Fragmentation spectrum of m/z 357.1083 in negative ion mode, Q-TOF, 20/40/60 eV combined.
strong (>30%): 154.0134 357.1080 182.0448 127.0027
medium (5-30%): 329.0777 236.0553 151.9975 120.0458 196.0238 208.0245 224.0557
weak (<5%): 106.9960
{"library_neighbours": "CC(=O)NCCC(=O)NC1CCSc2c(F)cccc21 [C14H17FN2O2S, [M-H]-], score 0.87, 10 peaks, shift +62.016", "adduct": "[M-H]-", "neutral_mass": "358.1151", "candidate_formulas": "C19H19FN2O2S (+1.3 ppm), C15H19FN2O7 (-5.7 ppm), C11H15F5N6O2 (-5.8 ppm), C14H28ClO4PS (+6.0 ppm), C16H20F6S (-9.5 ppm); 101 CHNOPSFCl formulas within 10 ppm", "formula": "C19H19FN2O2S", "fragments": "329.0777 C17H14FN2O2S-, 236.0553 C12H11FNOS-, 182.0448 C9H9FNS-, 154.0134 C7H5FNS-, 127.0027 C6H4FS-", "groups": "amide; thioether; benzene ring; aryl fluoride", "name": "N-(8-fluoro-3,4-dihydro-2H-1-benzothiopyran-4-yl)-3-(phenylformamido)propanamide", "smiles": "O=C(CCNC(=O)c1ccccc1)NC1CCSc2c(F)cccc21"}
